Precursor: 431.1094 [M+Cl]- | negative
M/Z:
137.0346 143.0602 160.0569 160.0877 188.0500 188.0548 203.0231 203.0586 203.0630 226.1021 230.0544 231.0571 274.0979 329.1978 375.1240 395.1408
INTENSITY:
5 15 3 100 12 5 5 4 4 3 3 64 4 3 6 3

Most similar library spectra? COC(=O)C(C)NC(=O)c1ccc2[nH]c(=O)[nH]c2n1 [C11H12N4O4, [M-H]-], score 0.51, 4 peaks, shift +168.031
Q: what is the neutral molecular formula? C21H18F2N4O2
Label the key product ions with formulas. 375.1240 C21H16FN4O2-, 231.0571 C12H8FN2O2-, 160.0877 C9H10N3-, 143.0602 C9H7N2-, 137.0346 C6H5N2O2-
What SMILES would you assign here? n1c(C(C)NC(=O)CCc2ncc(-c3c(F)cccc3F)o2)[nH]c2ccccc12
Identified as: N-[1-(1H-1,3-benzodiazol-2-yl)ethyl]-3-[5-(2,6-difluorophenyl)-1,3-oxazol-2-yl]propanamide
MS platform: Bruker timsTOF Pro 2
Which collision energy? 40 eV
CCS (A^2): 196.8
